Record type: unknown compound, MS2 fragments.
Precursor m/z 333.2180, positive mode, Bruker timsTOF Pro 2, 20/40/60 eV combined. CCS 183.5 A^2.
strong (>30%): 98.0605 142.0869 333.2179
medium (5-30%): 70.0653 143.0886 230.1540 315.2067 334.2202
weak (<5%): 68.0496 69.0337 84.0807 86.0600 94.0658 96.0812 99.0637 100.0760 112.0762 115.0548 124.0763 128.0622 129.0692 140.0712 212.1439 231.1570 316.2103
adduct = [M+H]+
precursor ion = C19H29N2O3+
fragments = 315.2067 C19H27N2O2+, 230.1540 C15H20NO+, 142.0869 C7H12NO2+, 98.0605 C5H8NO+, 70.0653 C4H8N+
neutral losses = H2O (water) to 315.2067
diagnostic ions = 84.0807 = tetrahydropyridinium (piperidine type); 70.0653 = pyrrolinium (proline/pyrrolidine immonium)
formula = C19H28N2O3
smiles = c1ccc(C2CCN(CC(O)CN3CCCC3=O)CC2)c(CO)c1
